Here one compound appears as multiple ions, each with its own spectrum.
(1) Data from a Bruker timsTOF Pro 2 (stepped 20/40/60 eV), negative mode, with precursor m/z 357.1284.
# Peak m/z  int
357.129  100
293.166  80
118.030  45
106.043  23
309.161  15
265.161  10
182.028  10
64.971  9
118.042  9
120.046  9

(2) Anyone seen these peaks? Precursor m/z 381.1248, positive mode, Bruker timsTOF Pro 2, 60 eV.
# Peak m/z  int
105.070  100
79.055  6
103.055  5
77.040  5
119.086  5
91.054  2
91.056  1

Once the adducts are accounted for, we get 358.1357 from 357.1284 as [M-H]-, 358.1356 from 381.1248 as [M+Na]+.
Q: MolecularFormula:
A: C19H22N2O3S
Q: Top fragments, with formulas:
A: from the [M+Na]+ precursor, 105.070 C8H9+; 103.055 C8H7+; 79.055 C6H7+; 77.040 C6H5+
Q: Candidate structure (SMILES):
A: Cc1ccccc1C(NS(=O)(=O)Cc1noc2ccccc12)C(C)C
